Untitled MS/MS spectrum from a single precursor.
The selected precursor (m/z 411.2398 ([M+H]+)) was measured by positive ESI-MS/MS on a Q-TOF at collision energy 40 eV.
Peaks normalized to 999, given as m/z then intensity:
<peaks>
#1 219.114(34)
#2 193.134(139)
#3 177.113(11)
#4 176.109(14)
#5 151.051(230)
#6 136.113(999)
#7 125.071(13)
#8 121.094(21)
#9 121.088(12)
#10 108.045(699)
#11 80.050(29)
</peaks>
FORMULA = C23H30N4O3
SMILES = Cc1cc(C)c(NC(=O)CNC(=O)NCc2cccnc2OC2CCCC2)c(C)c1
